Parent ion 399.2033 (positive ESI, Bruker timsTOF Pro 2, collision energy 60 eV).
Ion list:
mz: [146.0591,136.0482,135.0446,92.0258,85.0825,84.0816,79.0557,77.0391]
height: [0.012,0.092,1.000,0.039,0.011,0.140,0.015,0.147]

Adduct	[M+H]+
Neutral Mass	398.1954
Precursor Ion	C21H27N4O4+
Fragments	135.0446 C8H7O2+; 84.0816 C5H10N+; 77.0391 C6H5+
Diagnostic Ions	135.0446 = methylenedioxybenzyl or methoxybenzoyl; 84.0816 = tetrahydropyridinium (piperidine type); 77.0391 = phenyl
Formula	C21H26N4O4
Rdbe	11
Groups	amide, methoxy, benzene ring, piperidine
Smiles	COc1ccccc1C(=O)NCC(=O)N1CCCCC1c1nnc(C2CCC2)o1
